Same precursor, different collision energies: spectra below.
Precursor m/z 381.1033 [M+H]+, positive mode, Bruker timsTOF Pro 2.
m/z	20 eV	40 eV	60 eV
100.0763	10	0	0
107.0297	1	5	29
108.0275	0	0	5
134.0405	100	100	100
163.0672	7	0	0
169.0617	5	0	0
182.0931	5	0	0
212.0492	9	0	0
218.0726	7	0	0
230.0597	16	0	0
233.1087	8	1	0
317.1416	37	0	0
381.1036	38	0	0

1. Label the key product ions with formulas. 134.0405 C8H5FN+, 107.0297 C7H4F+
2. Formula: C16H17FN4O4S
3. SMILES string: Cc1noc(C2CN(S(=O)(=O)Cc3ccc(F)cc3C#N)CC(C)O2)n1
